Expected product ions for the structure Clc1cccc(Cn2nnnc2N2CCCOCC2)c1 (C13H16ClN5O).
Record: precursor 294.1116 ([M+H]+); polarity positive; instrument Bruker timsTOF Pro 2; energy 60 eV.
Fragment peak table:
125.016	100% "C7H6Cl+"
89.039	34% "C7H5+"
99.000	18%
Collision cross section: 164.4
